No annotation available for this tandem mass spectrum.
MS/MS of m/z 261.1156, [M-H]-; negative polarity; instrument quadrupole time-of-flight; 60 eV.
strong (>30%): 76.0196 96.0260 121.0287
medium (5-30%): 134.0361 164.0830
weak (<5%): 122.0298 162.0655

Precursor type [M-H]-; M(neutral) = 261.1156 + 1.0073 = 262.1229 Da.
16 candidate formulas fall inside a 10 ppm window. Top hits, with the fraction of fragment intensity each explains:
C13H15FN4O -0.4 ppm, 100%
C10H16F2N4O2 -4.8 ppm, 90%
C11H20FN2O2P -6.7 ppm, 99%
We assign C13H15FN4O, which fits the MS/MS peaks best (-0.4 ppm; RDBE = 8).
Annotated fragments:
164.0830 C8H10N3O-, loss of C5H4FN
134.0361 C6H4N3O-, loss of C7H10FN
121.0287 C5H3N3O-, loss of C8H11FN
96.0260 C5H3FN-, loss of C8H11N3O
76.0196 C5H2N-, loss of C8H12FN3O
This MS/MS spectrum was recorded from CCCCc1cc(NC(=O)c2cncc(F)c2)[nH]n1, which has the formula C13H15FN4O.
